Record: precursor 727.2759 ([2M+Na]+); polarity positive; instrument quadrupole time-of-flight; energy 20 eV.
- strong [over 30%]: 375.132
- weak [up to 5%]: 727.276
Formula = C20H20N2O4
